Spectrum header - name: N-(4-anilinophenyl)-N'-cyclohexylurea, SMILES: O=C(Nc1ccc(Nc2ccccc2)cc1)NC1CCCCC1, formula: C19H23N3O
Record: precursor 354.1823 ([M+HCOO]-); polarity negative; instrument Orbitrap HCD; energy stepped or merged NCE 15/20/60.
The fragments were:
moderate, 5 to 30% at m/z 183.0922 187.0510.
major, over 30% at m/z 44.9978 308.1769.
